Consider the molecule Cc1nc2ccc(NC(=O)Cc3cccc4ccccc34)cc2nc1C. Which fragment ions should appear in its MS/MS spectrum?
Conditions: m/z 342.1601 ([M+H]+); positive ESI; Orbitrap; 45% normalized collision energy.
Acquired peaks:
dominant [above 30% of base peak]: [174.1026 [C10H12N3+]]
intermediate [5-30%]: [141.0698 [C11H9+] 175.0866 200.0818 [C11H10N3O+] 342.1597 [C22H20N3O+]]
